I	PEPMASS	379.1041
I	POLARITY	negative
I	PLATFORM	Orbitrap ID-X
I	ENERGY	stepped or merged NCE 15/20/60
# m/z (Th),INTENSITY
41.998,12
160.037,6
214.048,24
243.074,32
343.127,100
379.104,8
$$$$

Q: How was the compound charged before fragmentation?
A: [M+Cl]-
Q: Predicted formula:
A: C16H19F3N2O3
Q: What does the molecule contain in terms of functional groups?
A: amide, carbamate, benzene ring, trifluoromethyl
Q: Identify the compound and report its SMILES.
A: CC(C)(C)OC(=O)N1CC(C(=O)Nc2cccc(C(F)(F)F)c2)C1
